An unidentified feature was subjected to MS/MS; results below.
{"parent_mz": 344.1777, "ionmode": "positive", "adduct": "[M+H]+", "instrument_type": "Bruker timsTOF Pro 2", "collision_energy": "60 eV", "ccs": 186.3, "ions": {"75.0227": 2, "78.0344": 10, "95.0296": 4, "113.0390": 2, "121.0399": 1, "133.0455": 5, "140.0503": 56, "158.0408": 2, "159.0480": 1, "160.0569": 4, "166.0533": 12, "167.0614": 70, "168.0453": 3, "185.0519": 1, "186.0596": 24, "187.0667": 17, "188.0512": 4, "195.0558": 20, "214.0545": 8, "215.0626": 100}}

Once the [M+H]+ adduct is accounted for, M = 344.1777 - 1.0073 = 343.1704 Da.
10 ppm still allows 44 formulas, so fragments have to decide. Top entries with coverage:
C20H26NO2P +0.9 ppm, 94%
C19H22FN3O2 +2.4 ppm, 100%
C9H20F3N9O2 +3.5 ppm, 80%
C22H21N3O +5.7 ppm, 83%
Fragment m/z 95.0296 (C6H4F+) is derivable from C19H22FN3O2 only; C20H26NO2P lacks the atoms for it.
Taking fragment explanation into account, C19H22FN3O2 ranks highest (+2.4 ppm; RDBE 10).
Given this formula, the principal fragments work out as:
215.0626 C12H8FN2O+, loss of C7H15NO
214.0545 C12H7FN2O+, loss of C7H16NO
195.0558 C12H7N2O+, loss of C7H16FNO
187.0667 C11H8FN2+, loss of C8H15NO2
186.0596 C11H7FN2+, loss of C8H16NO2
95.0296 C6H4F+, loss of C13H19N3O2
Annotation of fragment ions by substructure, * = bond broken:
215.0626 *C(=O)c1cccnc1Nc1ccccc1F
214.0545 *C(=O)c1cccnc1Nc1ccccc1F
195.0558 *C(=O)c1cccnc1Nc1ccccc1*
187.0667 *c1cccnc1Nc1ccccc1F
Result: N-(2-fluorophenyl)-3-(2-propylmorpholine-4-carbonyl)pyridin-2-amine | C19H22FN3O2 | c1cccc(F)c1Nc1ncccc1C(=O)N1CCOC(CCC)C1
